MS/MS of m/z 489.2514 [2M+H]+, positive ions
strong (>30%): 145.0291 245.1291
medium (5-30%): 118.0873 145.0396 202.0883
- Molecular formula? C14H16N2O2
- SMILES: CC1CN(C(=O)c2coc3ccccc23)CCN1
- Instrument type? Bruker timsTOF Pro 2
- Which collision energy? 40 eV
- Collision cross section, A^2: 277.6
